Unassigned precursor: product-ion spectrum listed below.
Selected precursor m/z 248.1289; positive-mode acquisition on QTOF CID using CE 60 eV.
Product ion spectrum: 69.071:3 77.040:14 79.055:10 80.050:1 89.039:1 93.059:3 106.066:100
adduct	[M+H]+
neutral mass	247.1208
precursor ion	C14H18NO3+
formula	C14H17NO3
smiles	O=C(O)Cc1ccc(NC(=O)C2CCCC2)cc1
